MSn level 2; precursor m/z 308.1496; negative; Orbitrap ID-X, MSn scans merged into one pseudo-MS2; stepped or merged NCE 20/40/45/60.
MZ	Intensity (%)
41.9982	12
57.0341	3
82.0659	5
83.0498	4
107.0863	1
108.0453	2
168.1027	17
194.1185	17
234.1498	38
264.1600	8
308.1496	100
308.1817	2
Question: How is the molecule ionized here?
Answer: [M-H]-
Question: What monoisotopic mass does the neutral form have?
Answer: 309.1576
Question: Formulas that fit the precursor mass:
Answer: C11H24ClN5O3 (+0.4 ppm), C14H25F2NO2S (-1.7 ppm), C17H24FNOS (+2.0 ppm), C16H23NO5 (-2.4 ppm), C9H23N7O3S (-4.6 ppm); 8 CHNOPSFCl formulas within 5 ppm
Question: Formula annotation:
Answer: C16H23NO5
Question: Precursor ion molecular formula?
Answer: C16H22NO5-
Question: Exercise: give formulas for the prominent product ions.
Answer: 234.1498 C14H20NO2-; 194.1185 C11H16NO2-; 168.1027 C9H14NO2-
Question: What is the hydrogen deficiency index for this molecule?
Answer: 6
Question: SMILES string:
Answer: O=C(O)C12COCC1CN(C(=O)C1(C3CC3)CCOCC1)C2
Question: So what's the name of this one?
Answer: rac-(3aR,6aR)-5-(4-cyclopropyloxane-4-carbonyl)-hexahydro-1H-furo[3,4-c]pyrrole-3a-carboxylic acid
